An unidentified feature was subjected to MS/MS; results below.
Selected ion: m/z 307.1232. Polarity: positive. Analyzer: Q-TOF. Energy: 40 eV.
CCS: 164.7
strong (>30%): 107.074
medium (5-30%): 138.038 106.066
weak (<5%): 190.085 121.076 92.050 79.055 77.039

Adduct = [M+H]+
Formula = C14H18N4O2S
Smiles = Cc1cccnc1CSc1n[nH]c(=O)n1CC1CCCO1
